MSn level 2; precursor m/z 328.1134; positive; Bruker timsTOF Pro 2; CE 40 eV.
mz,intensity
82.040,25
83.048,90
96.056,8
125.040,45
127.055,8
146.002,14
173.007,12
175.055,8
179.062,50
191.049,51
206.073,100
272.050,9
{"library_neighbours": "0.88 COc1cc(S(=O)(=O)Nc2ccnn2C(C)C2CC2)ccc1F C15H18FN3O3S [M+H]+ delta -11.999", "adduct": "[M+H]+", "candidate_formulas": "C14H18FN3O3S (+2.5 ppm), C8H19FN7O2PS (+5.7 ppm), C12H18ClN7S (+8.7 ppm); 58 CHNOPSFCl formulas within 10 ppm", "formula": "C14H18FN3O3S", "fragments": "272.050 C10H11FN3O3S+, 173.007 C7H6FO2S+, 146.002 C3H4N3O2S+, 127.055 C7H8FO+, 125.040 C7H6FO+, 96.056 C4H6N3+, 82.040 C3H4N3+", "neutral_losses": "C4H8 (butene) to 272.050", "smiles": "COc1cc(S(=O)(=O)Nc2ccnn2CC(C)C)ccc1F"}
